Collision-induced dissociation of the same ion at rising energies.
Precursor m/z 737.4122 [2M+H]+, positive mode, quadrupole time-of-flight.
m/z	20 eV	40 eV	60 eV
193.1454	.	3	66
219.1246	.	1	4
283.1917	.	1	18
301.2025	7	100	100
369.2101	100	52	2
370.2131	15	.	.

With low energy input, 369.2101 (C18H27F2N4O2+) is the prominent product ion; with high energy input, 301.2025 (C17H25N4O+) is.
Major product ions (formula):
369.2101 C18H27F2N4O2+; 301.2025 C17H25N4O+; 283.1917 C17H23N4+
Identify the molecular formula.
C18H26F2N4O2
SMILES:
O=C(C1CCC(OC(F)F)CC1)N1CCC(c2nncn2C2CC2)CC1
